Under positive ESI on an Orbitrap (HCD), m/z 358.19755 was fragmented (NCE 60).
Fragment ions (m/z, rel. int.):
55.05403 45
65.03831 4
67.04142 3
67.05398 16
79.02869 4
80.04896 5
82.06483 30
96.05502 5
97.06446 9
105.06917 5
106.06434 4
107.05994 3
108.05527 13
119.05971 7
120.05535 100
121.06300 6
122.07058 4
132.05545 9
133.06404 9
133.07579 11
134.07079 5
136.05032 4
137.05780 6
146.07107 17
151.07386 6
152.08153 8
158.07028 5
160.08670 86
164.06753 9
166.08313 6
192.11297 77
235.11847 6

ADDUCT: [M+H]+
FORMULA: C17H23N7O2
SMILES: N(CC1CC(OC)CN1c1ccncn1)C(=O)c1cn(CC2CC2)nn1
